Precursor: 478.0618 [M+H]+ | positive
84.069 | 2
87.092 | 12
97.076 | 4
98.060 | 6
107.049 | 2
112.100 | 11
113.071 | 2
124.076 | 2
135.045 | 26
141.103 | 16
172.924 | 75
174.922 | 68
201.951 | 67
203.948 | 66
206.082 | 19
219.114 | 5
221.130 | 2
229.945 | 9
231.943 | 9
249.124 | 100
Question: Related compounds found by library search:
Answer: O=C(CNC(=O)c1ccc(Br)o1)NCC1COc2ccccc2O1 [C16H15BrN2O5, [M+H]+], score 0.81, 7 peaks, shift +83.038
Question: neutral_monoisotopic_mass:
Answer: 477.0535
Question: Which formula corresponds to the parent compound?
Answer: C20H20BrN3O6
Question: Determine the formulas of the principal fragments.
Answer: 249.124 C13H17N2O3+, 206.082 C11H12NO3+, 201.951 C6H5BrNO2+, 172.924 C5H2BrO2+, 135.045 C8H7O2+
Question: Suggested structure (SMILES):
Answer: O=C(NCC(=O)N1CCN(C(=O)C2COc3ccccc3O2)CC1)c1ccc(Br)o1
Question: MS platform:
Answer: Bruker timsTOF Pro 2
Question: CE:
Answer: 40 eV
Question: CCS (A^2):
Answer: 188.9
